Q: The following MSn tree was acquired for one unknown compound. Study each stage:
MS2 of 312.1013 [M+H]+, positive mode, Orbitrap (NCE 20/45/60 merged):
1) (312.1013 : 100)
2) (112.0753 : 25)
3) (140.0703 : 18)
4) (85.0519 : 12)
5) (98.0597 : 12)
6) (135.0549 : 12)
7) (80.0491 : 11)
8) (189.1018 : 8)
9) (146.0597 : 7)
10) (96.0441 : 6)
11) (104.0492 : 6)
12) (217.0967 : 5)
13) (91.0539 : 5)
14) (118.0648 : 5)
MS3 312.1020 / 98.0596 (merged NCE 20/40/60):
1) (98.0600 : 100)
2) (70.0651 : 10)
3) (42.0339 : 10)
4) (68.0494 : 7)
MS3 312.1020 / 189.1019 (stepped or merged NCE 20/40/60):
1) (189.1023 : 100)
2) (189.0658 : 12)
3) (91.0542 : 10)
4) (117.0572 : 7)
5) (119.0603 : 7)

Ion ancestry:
C13H18N3O4S+, minus C8H10N2O3S gives C5H8NO+
C13H18N3O4S+, minus C2H5NO3S gives C11H13N2O+
Question: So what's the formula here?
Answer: C13H17N3O4S
Question: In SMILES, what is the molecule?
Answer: CNS(=O)(=O)c1ccc(C(=O)N2CCOCC23CC3)cn1
